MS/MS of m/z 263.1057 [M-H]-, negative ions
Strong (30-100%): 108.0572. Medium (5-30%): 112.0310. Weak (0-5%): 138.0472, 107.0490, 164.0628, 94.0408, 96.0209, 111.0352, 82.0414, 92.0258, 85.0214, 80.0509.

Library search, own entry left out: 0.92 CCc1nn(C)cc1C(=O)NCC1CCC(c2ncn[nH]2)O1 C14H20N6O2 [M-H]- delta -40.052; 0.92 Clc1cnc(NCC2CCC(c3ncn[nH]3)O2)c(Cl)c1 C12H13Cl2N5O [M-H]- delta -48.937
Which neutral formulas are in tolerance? C16H15F3 (+1.5 ppm), C11H13FN6O (-1.9 ppm), C14H12N6 (+2.4 ppm), C18H16O2 (-7.8 ppm), C10H18ClFN4O (-8.9 ppm); 18 CHNOPSFCl formulas within 10 ppm
Which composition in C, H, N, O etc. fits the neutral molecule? C11H13FN6O
Annotated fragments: 164.0628 C8H7FN3-; 138.0472 C6H5FN3-; 112.0310 C4H3FN3-; 108.0572 C5H6N3-
Output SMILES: Fc1cnc(NCC2CCC(c3ncn[nH]3)O2)nc1
MS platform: Bruker timsTOF Pro 2
Energy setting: 40 eV
Collision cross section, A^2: 159.8
